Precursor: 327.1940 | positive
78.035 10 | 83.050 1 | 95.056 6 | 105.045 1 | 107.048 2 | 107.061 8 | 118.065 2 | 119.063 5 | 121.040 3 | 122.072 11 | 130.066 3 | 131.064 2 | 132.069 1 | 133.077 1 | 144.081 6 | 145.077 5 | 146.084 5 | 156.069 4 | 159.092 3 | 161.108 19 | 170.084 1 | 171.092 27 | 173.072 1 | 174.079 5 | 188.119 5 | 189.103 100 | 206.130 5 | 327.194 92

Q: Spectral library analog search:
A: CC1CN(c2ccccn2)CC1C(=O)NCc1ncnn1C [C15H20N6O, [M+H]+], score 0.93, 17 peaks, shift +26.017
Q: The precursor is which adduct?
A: [M+H]+
Q: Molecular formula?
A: C17H22N6O
Q: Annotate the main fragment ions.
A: 189.103 C11H13N2O+; 171.092 C11H11N2+; 161.108 C10H13N2+; 122.072 C6H8N3+; 78.035 C5H4N+
Q: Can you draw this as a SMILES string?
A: C1(NC(=O)C2CN(c3ccccn3)CC2C)(c2nnc[nH]2)CCC1
Q: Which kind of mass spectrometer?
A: Bruker timsTOF Pro 2
Q: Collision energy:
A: 20/40/60 eV combined
Q: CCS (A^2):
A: 177.7
